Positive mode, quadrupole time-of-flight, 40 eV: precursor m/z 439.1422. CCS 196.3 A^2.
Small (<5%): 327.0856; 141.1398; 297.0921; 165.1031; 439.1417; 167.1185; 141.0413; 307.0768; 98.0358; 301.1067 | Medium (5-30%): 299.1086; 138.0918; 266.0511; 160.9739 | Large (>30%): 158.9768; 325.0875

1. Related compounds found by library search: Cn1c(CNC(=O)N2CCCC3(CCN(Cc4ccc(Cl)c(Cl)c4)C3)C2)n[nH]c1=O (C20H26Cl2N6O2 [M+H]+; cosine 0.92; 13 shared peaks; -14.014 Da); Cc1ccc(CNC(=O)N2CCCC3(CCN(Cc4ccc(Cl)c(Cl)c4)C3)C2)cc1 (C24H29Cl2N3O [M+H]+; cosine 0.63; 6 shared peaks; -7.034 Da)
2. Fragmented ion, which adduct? [M+H]+
3. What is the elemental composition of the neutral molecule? C19H24Cl2N6O2
4. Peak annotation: 325.0875 C16H19Cl2N2O+, 299.1086 C15H21Cl2N2+, 266.0511 C14H14Cl2N+, 158.9768 C7H5Cl2+, 138.0918 C8H12NO+
5. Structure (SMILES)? O=C(NCc1n[nH]c(=O)[nH]1)N1CCCC2(CCN(Cc3ccc(Cl)c(Cl)c3)C2)C1
